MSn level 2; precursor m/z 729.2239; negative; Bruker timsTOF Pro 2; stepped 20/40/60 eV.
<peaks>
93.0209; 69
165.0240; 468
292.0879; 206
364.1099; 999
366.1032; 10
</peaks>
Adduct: [2M-H]-. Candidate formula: C15H19N5O4S. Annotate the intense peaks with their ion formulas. 165.0240 C6H5N4S-. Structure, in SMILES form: Cc1nc(-c2nnc[nH]2)sc1C(=O)N(CCC(=O)O)CC1CCCO1.
